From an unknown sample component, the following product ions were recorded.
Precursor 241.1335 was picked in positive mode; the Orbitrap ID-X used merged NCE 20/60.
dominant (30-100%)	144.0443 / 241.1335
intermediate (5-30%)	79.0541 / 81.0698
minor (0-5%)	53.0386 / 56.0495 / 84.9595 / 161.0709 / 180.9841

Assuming [M+H-H2O]+, subtracting the adduct gives 241.1335 + 17.0033 = 258.1368 Da for the neutral.
5 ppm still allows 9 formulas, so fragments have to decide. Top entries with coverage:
C15H18N2O2 -0.2 ppm, 90%
C6H20FN6O2P -0.6 ppm, 78%
C7H20ClFN6O -1.3 ppm, 60%
C12H19FN2O3 -4.6 ppm, 35%
C10H18F4N2O +4.9 ppm, 24%
With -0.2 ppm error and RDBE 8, C15H18N2O2 fits the fragments better than the alternatives.
Breaking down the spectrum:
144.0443 C9H6NO+, loss of C6H11N
81.0698 C6H9+, loss of C9H8N2O
79.0541 C6H7+, loss of C9H10N2O
56.0495 C3H6N+, loss of C12H11NO
Our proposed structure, NCC1CCCC1NC(=O)c1cc2ccccc2o1, matches the formula C15H18N2O2.
